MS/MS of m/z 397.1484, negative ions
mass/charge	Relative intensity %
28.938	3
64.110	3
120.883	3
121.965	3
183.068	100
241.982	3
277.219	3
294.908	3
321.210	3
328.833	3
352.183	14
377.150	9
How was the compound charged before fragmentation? [M-H]-
Formulas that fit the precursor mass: C21H20F2N4O2 (+0.6 ppm), C21H28F2OS2 (+1.8 ppm), C17H28F2O6S (-4.5 ppm), C24H27FS2 (+4.7 ppm); 130 CHNOPSFCl formulas within 10 ppm
What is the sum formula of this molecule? C21H20F2N4O2
Peak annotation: 183.068 C10H7N4-
Moieties: amide, benzene ring, aryl fluoride
Structure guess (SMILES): O=C(Cn1cc(-c2ccccc2)nn1)NC1(c2ccc(F)cc2F)CCOCC1
Exam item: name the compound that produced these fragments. N-[4-(2,4-difluorophenyl)oxan-4-yl]-2-(4-phenyl-1H-1,2,3-triazol-1-yl)acetamide
Instrument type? Bruker timsTOF Pro 2
CE: stepped 20/40/60 eV
Collision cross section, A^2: 199.3
